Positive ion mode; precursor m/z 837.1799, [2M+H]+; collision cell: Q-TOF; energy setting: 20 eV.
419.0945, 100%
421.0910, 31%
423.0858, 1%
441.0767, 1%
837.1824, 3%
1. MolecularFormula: C19H19ClN4O3S
